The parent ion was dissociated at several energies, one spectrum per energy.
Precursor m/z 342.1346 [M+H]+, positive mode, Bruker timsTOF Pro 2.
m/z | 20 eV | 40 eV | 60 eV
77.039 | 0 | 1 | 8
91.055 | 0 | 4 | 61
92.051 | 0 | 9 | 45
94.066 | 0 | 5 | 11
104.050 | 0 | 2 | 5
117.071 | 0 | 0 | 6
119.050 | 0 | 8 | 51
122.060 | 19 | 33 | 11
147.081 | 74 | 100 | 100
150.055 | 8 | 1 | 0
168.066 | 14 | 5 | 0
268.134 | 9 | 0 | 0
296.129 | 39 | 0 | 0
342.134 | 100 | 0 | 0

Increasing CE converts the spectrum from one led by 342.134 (C19H20NO5+) to one led by 147.081 (C10H11O+).
1. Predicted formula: C19H19NO5
2. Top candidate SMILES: O=C(O)COc1cccc(NC(=O)Cc2ccc3c(c2)CCCO3)c1
